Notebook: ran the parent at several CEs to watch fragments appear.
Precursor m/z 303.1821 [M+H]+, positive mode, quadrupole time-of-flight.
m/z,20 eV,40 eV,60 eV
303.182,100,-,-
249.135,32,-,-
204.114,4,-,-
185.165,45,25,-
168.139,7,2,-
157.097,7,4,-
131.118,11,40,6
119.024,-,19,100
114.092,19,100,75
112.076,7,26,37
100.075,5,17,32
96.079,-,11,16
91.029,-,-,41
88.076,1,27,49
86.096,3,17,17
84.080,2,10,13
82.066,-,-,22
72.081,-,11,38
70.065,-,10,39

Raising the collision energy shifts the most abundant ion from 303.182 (C16H23N4O2+) to 119.024 (C6H3N2O+).
MS2 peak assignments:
249.135 C12H17N4O2+; 185.165 C10H21N2O+; 131.118 C6H15N2O+; 119.024 C6H3N2O+; 114.092 C6H12NO+; 112.076 C6H10NO+; 100.075 C5H10NO+; 96.079 C6H10N+
Provide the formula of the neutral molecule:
C16H22N4O2
SMILES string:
c1c(C#N)c[nH]c1C(=O)N(CC1CC1)CC1CN(C)CCO1
